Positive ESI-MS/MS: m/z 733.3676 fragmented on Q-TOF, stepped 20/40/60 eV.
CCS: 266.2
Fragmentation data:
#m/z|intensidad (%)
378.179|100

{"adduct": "[2M+Na]+", "neutral_mass": "355.1896", "formula": "C20H25N3O3", "fragments": "378.179 C20H25N3NaO3+"}
